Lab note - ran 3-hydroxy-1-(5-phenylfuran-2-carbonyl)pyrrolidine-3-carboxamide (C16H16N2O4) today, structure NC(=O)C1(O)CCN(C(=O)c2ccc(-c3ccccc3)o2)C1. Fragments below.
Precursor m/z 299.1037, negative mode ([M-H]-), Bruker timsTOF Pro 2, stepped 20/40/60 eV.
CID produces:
(82.0295 : 66) = C4H4NO-
(98.0244 : 33) = C4H4NO2-
(110.0250 : 142) = C5H4NO2-
(143.0500 : 189) = C10H7O-
(155.0494 : 30) = C11H7O-
(200.0709 : 92) = C12H10NO2-
(212.0705 : 25) = C13H10NO2-
(254.0830 : 999) = C15H12NO3-
(263.0821 : 179) = C16H11N2O2-
(271.0717 : 44) = C14H11N2O4-
(281.0939 : 469) = C16H13N2O3-
(299.1050 : 592) = C16H15N2O4-
CCS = 175.8
